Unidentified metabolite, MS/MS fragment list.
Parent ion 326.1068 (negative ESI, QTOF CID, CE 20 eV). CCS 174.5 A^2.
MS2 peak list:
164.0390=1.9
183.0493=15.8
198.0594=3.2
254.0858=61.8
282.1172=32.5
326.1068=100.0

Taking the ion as [M-H]-, the neutral mass is 326.1068 + 1.0073 = 327.1141 Da.
Of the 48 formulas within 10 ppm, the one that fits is C15H21NO5S (+0.1 ppm, RDBE 6).
Candidate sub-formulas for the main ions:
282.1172 C14H20NO3S-, loss of carbon dioxide (CO2)
254.0858 C12H16NO3S-, loss of C3H4O2
198.0594 C9H12NO2S-, loss of C6H8O3
183.0493 C9H11O2S-, loss of C6H9NO3
Everything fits CC(C)c1ccc(C(=O)O)cc1S(=O)(=O)N1CCC(O)C1C, a C15H21NO5S molecule.
